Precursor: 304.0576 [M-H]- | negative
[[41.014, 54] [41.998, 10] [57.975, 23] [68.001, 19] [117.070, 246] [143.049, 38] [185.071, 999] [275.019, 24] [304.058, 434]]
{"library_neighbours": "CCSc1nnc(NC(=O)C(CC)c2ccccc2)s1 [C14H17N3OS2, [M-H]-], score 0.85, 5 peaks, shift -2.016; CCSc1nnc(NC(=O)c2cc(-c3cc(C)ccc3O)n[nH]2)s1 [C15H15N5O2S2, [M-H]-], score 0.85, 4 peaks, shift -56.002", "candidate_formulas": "C11H13F2N3O3S (+1.0 ppm), C19H9F2NO (-1.1 ppm), C14H15N3OS2 (-2.5 ppm); 30 CHNOPSFCl formulas within 5 ppm", "formula": "C14H15N3OS2", "fragments": "143.049 C10H7O-; 117.070 C9H9-", "groups": "amide, thioether, benzene ring", "smiles": "CCSc1nnc(NC(=O)C2CC2c2ccccc2)s1", "name": "N-[5-(ethylsulfanyl)-1,3,4-thiadiazol-2-yl]-2-phenylcyclopropanecarboxamide", "instrument": "Orbitrap ID-X", "collision_energy": "stepped or merged NCE 20/30/60"}
